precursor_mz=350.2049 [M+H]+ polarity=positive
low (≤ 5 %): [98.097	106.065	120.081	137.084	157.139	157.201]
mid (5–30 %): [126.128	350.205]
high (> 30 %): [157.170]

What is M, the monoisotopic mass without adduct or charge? 349.1977
Possible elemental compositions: C16H26F3N3O2 (-0.3 ppm), C14H31N5OS2 (+1.8 ppm), C18H30ClF2NO (-2.2 ppm), C9H23F4N9O (+4.2 ppm), C13H28ClN7O2 (-4.8 ppm); 16 CHNOPSFCl formulas within 5 ppm
Empirical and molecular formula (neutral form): C16H26F3N3O2
Anyone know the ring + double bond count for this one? 4
Q: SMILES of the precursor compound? CN(CCC1CCCCN1C)C(=O)C1CCC(C(F)(F)F)NC1=O
Instrument: Orbitrap ID-X
Which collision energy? NCE 30
